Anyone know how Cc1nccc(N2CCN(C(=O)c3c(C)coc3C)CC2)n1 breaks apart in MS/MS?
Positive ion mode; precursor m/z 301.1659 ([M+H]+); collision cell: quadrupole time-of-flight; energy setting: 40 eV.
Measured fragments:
109.077; I=2
121.065; I=4
123.044; I=100 (C7H7O2+)
136.087; I=11 (C7H10N3+)
149.060; I=5 (C9H9O2+)
179.130; I=8 (C9H15N4+)
192.102; I=35 (C11H14NO2+)
301.167; I=6 (C16H21N4O2+)
